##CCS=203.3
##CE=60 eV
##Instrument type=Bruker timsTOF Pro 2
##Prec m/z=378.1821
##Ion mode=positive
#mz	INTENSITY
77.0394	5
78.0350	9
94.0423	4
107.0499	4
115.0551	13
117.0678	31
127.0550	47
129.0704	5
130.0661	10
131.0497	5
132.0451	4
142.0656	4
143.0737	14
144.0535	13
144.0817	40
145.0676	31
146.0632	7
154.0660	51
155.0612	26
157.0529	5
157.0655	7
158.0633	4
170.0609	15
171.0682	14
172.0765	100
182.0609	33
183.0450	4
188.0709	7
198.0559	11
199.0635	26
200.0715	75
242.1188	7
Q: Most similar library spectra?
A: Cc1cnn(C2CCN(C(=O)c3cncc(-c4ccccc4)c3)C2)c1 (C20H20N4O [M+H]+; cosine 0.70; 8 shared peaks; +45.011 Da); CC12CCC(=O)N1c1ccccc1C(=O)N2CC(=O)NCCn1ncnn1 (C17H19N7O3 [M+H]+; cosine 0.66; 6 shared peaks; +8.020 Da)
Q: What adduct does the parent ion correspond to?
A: [M+H]+
Q: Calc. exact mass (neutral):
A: 377.1739
Q: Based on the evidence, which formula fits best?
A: C22H23N3O3
Q: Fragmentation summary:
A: 200.0715 C12H10NO2+; 182.0609 C12H8NO+; 172.0765 C11H10NO+; 154.0660 C11H8N+; 144.0817 C10H10N+
Q: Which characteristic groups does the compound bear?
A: urea; benzene ring; pyridine
Q: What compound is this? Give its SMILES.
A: CCCOc1ccc(Oc2ncccc2CNC(=O)Nc2ccccc2)cc1
